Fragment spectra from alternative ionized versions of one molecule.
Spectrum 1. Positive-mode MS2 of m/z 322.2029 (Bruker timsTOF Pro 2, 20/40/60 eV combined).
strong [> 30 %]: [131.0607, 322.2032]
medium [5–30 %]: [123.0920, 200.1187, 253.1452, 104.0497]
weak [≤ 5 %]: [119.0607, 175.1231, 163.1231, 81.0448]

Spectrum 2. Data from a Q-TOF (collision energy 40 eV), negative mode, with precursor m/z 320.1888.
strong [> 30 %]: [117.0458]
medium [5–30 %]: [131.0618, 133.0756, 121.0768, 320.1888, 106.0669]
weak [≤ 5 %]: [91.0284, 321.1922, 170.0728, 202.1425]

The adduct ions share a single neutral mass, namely 321.1956 from 322.2029 as [M+H]+, 321.1961 from 320.1888 as [M-H]-.
Predicted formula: C19H23N5. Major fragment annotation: from the [M+H]+ precursor, 200.1187 C12H14N3+; 131.0607 C8H7N2+; 123.0920 C7H11N2+; 119.0607 C7H7N2+; 104.0497 C7H6N+. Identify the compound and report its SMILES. c1cc(CN2CCCC2c2nc3c([nH]2)CCCC3)n2ccnc2c1.
